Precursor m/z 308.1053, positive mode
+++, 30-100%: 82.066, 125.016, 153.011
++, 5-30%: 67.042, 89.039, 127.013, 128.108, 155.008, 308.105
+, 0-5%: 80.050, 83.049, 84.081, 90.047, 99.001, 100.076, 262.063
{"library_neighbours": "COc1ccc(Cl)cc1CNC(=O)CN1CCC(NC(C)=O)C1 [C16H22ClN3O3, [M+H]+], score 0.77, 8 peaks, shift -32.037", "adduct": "[M+H-H2O]+", "formula": "C16H20ClNO4", "diagnostic_ions": "125.016 = chlorobenzyl", "smiles": "CCOC1CC(O)(CNC(=O)C2COc3ccc(Cl)cc32)C1", "instrument": "Bruker timsTOF Pro 2", "collision_energy": "stepped 20/40/60 eV", "ccs": "166.6"}
